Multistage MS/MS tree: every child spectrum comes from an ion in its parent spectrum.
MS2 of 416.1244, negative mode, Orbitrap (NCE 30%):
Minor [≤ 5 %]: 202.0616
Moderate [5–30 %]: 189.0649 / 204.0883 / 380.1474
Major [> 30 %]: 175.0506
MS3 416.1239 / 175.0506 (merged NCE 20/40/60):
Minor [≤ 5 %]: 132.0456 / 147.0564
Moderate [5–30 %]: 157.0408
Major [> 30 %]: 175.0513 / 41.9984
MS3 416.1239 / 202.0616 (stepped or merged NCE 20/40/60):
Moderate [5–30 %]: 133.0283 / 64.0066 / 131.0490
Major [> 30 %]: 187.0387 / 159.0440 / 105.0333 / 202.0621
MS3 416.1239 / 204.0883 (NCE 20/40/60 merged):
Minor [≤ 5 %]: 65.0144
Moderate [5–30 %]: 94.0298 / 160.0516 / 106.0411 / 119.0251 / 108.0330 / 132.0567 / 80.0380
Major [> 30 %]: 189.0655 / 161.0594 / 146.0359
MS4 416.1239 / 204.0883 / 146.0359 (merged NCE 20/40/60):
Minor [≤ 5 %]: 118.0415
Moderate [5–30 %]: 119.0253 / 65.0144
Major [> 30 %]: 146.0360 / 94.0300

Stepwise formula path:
C18H19ClN7O3-, minus C9H9ClN2O2 gives C9H10N5O-, minus C2H6N2 gives C7H4N3O-
{"adduct": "[M+Cl]-", "formula": "C18H19N7O3", "smiles": "COc1ccc(NC(=O)NCc2cccc(C(N)=O)c2)cc1-n1nnnc1C"}
